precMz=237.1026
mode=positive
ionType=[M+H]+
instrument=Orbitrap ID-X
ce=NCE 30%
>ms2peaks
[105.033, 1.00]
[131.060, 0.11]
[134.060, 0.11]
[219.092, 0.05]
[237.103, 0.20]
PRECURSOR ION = C15H13N2O+
FORMULA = C15H12N2O
RDBE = 11
CLASS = Indoles and derivatives / Indoles
SMILES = O=C(Nc1ccc2[nH]ccc2c1)c1ccccc1
NAME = N-(1H-indol-5-yl)benzamide
